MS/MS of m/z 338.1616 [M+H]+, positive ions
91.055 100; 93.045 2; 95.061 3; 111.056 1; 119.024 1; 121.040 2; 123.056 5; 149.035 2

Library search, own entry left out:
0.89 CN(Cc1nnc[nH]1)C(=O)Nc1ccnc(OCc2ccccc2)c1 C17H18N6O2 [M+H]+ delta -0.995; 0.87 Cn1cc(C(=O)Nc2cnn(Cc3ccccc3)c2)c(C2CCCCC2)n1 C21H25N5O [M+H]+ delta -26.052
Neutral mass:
337.1539
Molecular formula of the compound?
C18H19N5O2
Identify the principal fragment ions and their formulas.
123.056 C6H7N2O+; 95.061 C5H7N2+; 91.055 C7H7+
Which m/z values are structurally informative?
91.055 = benzyl/tropylium
Substructures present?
urea, benzene ring, pyridine, pyrazole
Resolved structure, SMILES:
Cn1nccc1CNC(=O)Nc1ccnc(OCc2ccccc2)c1
Instrument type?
Bruker timsTOF Pro 2
Collision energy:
60 eV
Collision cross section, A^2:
183.7
